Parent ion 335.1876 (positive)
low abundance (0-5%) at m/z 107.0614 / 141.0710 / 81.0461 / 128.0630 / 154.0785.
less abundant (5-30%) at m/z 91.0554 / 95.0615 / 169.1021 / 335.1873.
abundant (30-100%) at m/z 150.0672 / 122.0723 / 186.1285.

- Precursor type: [M+H]+
- Molecular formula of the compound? C20H22N4O
- Candidate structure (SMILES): Cc1nccc(CNC(=O)N2C3C=C(c4ccccc4)CC2CC3)n1
- Instrument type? Bruker timsTOF Pro 2
- Energy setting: 20/40/60 eV combined
- Collision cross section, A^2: 188.9
